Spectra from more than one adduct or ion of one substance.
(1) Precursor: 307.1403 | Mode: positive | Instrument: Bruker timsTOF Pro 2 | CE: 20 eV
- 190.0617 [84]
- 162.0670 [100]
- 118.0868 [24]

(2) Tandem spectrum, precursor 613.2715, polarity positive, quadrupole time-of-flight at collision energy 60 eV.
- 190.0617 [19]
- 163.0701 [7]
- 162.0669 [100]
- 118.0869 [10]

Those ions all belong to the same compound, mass 306.1330 from 307.1403 as [M+H]+, 306.1321 from 613.2715 as [2M+H]+.
FORMULA: C14H18N4O4
FRAGMENTS: from the [M+H]+ precursor, 190.0617 C9H8N3O2+, 162.0670 C8H8N3O+, 118.0868 C5H12NO2+
SMILES: [nH]1c(C)c(CC(=O)N(CCC)CC(=O)O)c(=O)n2nccc12
NAME: 2-(2-{5-methyl-7-oxo-4H,7H-pyrazolo[1,5-a]pyrimidin-6-yl}-N-propylacetamido)acetic acid
